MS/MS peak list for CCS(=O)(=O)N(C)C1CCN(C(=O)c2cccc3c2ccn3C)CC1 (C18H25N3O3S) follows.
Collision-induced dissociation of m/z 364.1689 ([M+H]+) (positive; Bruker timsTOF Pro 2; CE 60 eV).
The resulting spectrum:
130.066 100
158.061 28
103.055 22
77.039 8
128.050 7
CCS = 187.0
